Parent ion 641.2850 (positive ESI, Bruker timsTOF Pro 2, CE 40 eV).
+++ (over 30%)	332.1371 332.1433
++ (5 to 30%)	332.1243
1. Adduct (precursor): [2M+Na]+
2. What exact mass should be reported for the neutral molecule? 309.1477
3. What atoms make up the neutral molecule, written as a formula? C18H19N3O2
4. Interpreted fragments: 332.1371 C18H19N3NaO2+
5. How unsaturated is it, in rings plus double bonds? 11
